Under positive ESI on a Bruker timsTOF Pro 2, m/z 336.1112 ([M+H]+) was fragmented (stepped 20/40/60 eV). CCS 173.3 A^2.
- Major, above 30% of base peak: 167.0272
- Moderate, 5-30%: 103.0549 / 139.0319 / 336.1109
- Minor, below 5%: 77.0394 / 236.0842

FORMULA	C16H18ClN3O3
SMILES	Cc1ccc(C(=O)NC2COCC2Oc2cn[nH]c2)c(Cl)c1C
